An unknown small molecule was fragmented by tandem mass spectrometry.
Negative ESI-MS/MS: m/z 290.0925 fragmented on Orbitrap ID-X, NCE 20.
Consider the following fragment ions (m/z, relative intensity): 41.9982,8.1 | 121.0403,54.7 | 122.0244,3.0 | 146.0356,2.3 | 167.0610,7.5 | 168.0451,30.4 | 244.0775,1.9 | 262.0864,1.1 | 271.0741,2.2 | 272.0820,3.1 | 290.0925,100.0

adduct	[M-H]-
formula	C17H13N3O2
smiles	O=C(NN=Cc1c(O)ccc2ccccc12)c1ccncc1
